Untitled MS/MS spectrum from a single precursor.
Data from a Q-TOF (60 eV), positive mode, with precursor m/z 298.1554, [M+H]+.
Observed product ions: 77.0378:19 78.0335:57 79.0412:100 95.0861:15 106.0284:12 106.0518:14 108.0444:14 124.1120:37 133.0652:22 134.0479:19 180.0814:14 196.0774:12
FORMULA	C17H19N3O2
RDBE	10
SMILES	CN(C)C(=O)C(Cc1ccccc1)NC(=O)c1cccnc1
NAME	N,N-dimethyl-3-phenyl-2-[(pyridin-3-yl)formamido]propanamide
